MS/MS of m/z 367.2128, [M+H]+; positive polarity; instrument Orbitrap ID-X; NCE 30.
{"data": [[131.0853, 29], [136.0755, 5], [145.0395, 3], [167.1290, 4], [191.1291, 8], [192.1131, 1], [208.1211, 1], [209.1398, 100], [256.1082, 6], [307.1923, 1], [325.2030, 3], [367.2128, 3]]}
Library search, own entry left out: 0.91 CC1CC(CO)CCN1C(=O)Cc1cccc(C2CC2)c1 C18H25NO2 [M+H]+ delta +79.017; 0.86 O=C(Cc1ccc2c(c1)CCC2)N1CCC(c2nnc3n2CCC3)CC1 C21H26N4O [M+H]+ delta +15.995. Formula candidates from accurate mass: C21H26N4O2 (-0.1 ppm), C21H34OS2 (+1.1 ppm), C18H30ClF3N2 (+1.5 ppm), C18H32F2O3S (+4.1 ppm); 20 CHNOPSFCl formulas within 5 ppm. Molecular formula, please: C21H26N4O2. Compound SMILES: CC(=O)Nc1cn[nH]c1C1CCCN(C(=O)C2CCCc3ccccc32)C1.
